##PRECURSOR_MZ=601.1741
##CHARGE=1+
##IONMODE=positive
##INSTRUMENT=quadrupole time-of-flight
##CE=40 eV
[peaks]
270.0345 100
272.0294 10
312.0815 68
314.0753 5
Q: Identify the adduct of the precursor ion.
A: [2M+Na]+
Q: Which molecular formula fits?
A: C11H19N3O2S2
Q: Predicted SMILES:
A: CCN(CC)C(=O)CSc1nnc(OC(C)C)s1
